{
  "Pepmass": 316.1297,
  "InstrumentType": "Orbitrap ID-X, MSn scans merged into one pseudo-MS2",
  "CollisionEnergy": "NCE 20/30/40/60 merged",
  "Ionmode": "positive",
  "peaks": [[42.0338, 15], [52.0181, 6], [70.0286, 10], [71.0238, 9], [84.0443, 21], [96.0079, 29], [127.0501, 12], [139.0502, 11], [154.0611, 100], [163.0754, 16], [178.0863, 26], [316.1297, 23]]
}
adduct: [M+H]+
formula: C16H17N3O4
smiles: O1CCC(NC(=O)c2cnc(OC)nc2)c2cc(OC)ccc21
